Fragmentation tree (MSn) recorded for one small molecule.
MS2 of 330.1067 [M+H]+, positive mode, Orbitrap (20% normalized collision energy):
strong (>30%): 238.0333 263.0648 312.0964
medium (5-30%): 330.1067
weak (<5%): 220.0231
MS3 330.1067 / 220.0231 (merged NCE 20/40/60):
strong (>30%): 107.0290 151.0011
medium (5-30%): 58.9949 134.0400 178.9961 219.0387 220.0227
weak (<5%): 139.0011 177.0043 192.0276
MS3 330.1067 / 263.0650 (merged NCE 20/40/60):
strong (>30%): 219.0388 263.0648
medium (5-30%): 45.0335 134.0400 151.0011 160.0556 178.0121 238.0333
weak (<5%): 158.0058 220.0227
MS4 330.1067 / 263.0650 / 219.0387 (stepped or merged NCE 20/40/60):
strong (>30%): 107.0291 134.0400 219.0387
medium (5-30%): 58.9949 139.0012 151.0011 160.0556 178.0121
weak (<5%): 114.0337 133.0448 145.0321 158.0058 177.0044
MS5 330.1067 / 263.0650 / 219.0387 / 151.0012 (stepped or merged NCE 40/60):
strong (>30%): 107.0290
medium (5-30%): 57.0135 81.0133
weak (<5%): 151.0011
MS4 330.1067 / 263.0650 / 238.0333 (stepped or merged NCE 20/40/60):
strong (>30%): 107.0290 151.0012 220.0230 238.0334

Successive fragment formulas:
C17H17FN3OS+, minus C6H10N2 gives C11H7FNOS+
C17H17FN3OS+, minus C4H5N gives C13H12FN2OS+, minus C2H4O gives C11H8FN2S+
1. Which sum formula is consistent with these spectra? C17H16FN3OS
2. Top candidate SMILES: Cc1nc(C(=O)NCCn2cccc2)c(-c2ccc(F)cc2)s1
